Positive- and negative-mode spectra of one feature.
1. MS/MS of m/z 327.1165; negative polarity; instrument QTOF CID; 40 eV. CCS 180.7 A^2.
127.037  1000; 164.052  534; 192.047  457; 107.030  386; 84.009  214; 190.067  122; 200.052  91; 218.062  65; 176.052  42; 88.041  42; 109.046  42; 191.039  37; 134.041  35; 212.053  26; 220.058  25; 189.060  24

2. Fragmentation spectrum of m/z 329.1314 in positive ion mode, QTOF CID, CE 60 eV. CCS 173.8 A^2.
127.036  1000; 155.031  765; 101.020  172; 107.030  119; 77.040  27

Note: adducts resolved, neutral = 328.1238 from 327.1165 as [M-H]-; 328.1241 from 329.1314 as [M+H]+.
1. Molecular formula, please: C15H18F2N2O4
2. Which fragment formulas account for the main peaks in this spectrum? from the [M+H]+ precursor, 155.031 C8H5F2O+; 127.036 C7H5F2+; 107.030 C7H4F+
3. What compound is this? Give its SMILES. Cc1cc(F)c(C(=O)N2CC(O)C(N(C)CC(=O)O)C2)cc1F
